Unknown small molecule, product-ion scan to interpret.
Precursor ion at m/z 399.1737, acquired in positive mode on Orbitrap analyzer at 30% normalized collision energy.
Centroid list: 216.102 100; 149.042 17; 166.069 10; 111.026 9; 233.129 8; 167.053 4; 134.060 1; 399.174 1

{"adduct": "[M+H]+", "formula": "C22H26N2O3S", "smiles": "CC1(CNC(=O)c2ccc(CN3CCCCC3=O)cc2)OCCc2sccc21"}
